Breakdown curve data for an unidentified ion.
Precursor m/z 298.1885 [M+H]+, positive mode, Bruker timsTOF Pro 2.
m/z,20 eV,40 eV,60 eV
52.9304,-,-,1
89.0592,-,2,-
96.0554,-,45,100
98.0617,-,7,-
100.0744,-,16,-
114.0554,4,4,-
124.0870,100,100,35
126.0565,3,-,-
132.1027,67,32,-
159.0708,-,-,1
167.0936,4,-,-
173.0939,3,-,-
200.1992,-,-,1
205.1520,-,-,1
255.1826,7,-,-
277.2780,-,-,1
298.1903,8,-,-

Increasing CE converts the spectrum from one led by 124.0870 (C6H10N3+) to one led by 96.0554 (C4H6N3+).
Note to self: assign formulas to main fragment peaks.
132.1027 C6H14NO2+, 124.0870 C6H10N3+, 100.0744 C5H10NO+, 96.0554 C4H6N3+
Which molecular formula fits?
C13H23N5O3
Deduced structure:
CCn1nc(C)c(CNC(=O)N2CCOC(COC)C2)n1
